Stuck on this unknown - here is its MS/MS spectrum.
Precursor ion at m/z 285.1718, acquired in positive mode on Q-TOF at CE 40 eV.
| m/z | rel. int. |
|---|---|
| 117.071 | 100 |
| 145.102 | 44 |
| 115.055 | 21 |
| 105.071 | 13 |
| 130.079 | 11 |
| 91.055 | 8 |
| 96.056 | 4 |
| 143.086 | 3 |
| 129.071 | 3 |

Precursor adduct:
[M+H]+
Neutral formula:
C16H20N4O
Predicted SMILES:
Cc1ccccc1C1(C(=O)NC(C)c2nc[nH]n2)CCC1
